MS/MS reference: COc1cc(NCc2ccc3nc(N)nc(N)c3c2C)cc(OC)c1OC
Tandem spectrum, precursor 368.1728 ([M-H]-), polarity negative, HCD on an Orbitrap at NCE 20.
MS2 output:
```
185.082 / 100
368.171 / 66
167.058 / 30
182.081 / 14
186.090 / 10
```
